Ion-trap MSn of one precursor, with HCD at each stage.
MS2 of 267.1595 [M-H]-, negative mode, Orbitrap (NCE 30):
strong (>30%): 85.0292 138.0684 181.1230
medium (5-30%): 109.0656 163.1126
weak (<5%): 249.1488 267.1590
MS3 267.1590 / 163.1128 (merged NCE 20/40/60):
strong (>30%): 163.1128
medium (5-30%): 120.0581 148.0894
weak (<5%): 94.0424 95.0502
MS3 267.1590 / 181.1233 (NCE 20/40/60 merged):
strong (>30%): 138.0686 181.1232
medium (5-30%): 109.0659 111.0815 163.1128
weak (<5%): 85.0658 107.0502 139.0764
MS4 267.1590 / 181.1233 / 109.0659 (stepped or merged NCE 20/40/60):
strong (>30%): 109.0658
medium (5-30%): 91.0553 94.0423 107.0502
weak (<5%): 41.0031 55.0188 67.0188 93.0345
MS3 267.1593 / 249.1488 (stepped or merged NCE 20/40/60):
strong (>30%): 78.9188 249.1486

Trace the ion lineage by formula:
C15H23O4-, minus C4H8O3 gives C11H15O-
C15H23O4-, minus C4H6O2 gives C11H17O2-, minus C4H8O gives C7H9O-
C15H23O4-, minus H2O gives C15H21O3-
{"formula": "C15H24O4", "smiles": "CC(C)C(=O)C1(C(C)CC(=O)O)CCC(C)C(=O)C1", "name": "Acoric acid", "reported_from": "Solanum lycopersicum"}
